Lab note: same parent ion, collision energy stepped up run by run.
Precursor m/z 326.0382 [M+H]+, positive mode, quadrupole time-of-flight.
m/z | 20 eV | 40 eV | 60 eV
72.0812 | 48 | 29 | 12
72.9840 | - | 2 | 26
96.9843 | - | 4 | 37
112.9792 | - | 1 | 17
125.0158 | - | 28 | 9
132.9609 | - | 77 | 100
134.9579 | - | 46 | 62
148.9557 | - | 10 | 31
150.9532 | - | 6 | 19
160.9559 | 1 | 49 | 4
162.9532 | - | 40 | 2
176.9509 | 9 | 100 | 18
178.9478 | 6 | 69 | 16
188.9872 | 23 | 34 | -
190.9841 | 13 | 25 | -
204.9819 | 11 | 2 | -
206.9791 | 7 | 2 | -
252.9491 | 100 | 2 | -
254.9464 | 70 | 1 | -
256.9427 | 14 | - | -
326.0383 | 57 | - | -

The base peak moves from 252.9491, C8H7Cl2O3S+, at the lowest energy to 132.9609, C5H3Cl2+, at the highest.
1. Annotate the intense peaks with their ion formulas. 252.9491 C8H7Cl2O3S+, 188.9872 C8H7Cl2O+, 160.9559 C6H3Cl2O+, 132.9609 C5H3Cl2+, 125.0158 C7H6Cl+, 72.0812 C4H10N+
2. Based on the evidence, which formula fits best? C12H17Cl2NO3S
3. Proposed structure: CCOc1cc(Cl)c(S(=O)(=O)N(CC)CC)cc1Cl
